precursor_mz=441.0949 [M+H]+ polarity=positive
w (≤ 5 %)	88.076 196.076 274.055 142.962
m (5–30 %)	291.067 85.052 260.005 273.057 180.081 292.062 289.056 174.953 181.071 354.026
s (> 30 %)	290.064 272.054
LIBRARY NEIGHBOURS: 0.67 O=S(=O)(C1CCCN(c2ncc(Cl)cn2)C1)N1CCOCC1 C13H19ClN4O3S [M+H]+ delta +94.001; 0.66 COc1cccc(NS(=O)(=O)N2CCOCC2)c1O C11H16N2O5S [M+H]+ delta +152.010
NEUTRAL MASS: 440.0864
CANDIDATE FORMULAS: C22H20N2O4S2 (+2.7 ppm), C19H16ClF3N4O3 (+3.0 ppm), C17H13ClN10O3 (+3.5 ppm), C15H14F6N6OS (+5.1 ppm), C12H22ClN8O4PS (-7.9 ppm); 336 CHNOPSFCl formulas within 10 ppm
FORMULA: C22H20N2O4S2
FRAGMENTS: 290.064 C18H12NOS+, 272.054 C18H10NS+, 85.052 C4H7NO+
RDBE: 14
SMILES: O=C(Nc1ccc2c(c1)Cc1ccccc1-2)c1sccc1S(=O)(=O)N1CCOCC1
INSTRUMENT: Bruker timsTOF Pro 2
COLLISION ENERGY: 40 eV
CCS: 206.3
